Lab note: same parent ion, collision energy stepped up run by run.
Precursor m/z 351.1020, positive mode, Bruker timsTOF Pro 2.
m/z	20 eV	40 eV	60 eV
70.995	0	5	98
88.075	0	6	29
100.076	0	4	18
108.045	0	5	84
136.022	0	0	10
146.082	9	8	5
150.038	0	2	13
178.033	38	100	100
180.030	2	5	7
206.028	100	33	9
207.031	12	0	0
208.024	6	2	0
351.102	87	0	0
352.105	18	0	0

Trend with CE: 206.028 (C10H8NO2S+) dominant early, 178.033 (C9H8NOS+) dominant late.
Q: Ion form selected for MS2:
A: [M+H]+
Q: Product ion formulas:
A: 206.028 C10H8NO2S+, 178.033 C9H8NOS+, 150.038 C8H8NS+, 136.022 C7H6NS+, 108.045 C6H6NO+, 100.076 C5H10NO+, 88.075 C4H10NO+
Q: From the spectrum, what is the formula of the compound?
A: C16H18N2O5S
Q: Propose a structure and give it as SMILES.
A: C(=O)(COC(=O)Cc1csc(-c2ccc(C)o2)n1)N1CCOCC1
